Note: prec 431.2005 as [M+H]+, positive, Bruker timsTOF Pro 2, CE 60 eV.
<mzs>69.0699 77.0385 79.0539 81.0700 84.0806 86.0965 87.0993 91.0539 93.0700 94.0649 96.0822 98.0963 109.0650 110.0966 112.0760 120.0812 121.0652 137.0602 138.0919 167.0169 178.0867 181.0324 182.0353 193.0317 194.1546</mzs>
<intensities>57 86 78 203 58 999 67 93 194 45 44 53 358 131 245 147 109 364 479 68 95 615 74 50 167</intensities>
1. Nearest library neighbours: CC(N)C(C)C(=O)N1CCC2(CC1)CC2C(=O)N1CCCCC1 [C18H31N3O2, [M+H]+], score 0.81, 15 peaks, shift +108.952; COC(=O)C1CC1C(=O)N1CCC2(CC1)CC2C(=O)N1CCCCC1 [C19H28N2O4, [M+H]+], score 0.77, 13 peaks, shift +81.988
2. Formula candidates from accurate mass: C23H30N2O4S (+1.4 ppm), C18H37Cl2N2O3P (+3.1 ppm), C20H29ClF2N4O2 (-3.5 ppm), C14H27N10O4P (-5.1 ppm); 142 CHNOPSFCl formulas within 10 ppm
3. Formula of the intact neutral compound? C23H30N2O4S
4. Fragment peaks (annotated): 181.0324 C9H9O2S+, 138.0919 C8H12NO+, 86.0965 C5H12N+
5. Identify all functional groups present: amide; thioether; benzene ring; piperidine
6. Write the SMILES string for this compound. O=C(CSc1ccc2c(c1)OCCO2)N1CCC2(CC1)CC2C(=O)N1CCCCC1
